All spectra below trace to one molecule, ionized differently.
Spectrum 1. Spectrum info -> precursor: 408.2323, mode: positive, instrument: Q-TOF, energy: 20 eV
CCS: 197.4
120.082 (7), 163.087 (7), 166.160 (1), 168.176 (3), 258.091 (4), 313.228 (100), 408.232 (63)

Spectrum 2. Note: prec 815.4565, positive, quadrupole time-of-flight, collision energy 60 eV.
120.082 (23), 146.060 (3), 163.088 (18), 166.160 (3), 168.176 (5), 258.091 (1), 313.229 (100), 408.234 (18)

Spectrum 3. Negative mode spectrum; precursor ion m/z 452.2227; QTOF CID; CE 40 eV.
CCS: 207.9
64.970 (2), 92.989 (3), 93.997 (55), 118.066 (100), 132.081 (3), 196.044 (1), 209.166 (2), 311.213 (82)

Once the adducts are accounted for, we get 407.2250 from 408.2323 as [M+H]+, 407.2246 from 815.4565 as [2M+H]+, 407.2245 from 452.2227 as [M+HCOO]-.
Identify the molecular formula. C21H33N3O3S
Peak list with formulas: from the [2M+H]+ precursor, 313.229 C20H29N2O+, 168.176 C11H22N+, 166.160 C11H20N+, 163.088 C9H11N2O+, 120.082 C8H10N+
Which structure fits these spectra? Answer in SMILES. CNS(=O)(=O)Cc1ccc(CNC(=O)NC2CCC3(CCCCC3)CC2)cc1
Name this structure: 3-({4-[(methylsulfamoyl)methyl]phenyl}methyl)-1-{spiro[5.5]undecan-3-yl}urea
